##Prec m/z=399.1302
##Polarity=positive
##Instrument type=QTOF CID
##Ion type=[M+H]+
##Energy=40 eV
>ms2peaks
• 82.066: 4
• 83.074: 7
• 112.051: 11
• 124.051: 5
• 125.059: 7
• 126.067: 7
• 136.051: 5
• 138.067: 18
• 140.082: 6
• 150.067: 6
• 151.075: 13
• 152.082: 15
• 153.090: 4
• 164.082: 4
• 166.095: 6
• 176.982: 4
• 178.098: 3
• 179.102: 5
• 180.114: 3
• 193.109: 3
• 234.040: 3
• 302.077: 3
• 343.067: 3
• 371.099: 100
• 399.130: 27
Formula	C17H20F2N4O3S
Smiles	CCOc1ccnc(N2CCCN(S(=O)(=O)c3cc(F)cc(F)c3)CC2)n1
Name	1-(3,5-difluorobenzenesulfonyl)-4-(4-ethoxypyrimidin-2-yl)-1,4-diazepane
